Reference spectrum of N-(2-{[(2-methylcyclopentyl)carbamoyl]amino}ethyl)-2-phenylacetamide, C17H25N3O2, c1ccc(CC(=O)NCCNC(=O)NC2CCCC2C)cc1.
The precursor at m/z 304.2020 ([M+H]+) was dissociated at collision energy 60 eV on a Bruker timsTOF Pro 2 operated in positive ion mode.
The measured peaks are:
strong (>30%): 91.055
medium (5-30%): 87.056 162.092
weak (<5%): 83.086
Collision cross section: 265.5
